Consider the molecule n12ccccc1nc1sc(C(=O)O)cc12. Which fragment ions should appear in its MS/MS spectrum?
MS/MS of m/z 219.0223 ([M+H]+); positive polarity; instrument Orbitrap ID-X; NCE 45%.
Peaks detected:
above 30% of base peak: 96.0442 175.0324 [C9H7N2S+] 219.0221 [C10H7N2O2S+]
5-30%: 68.9792 78.0337 131.0602 142.0524 143.0603 163.0323 173.0168 [C9H5N2S+] 174.0245 [C9H6N2S+] 201.0115 [C10H5N2OS+]
below 5%: 70.9948 148.0213 191.0271 [C9H7N2OS+]
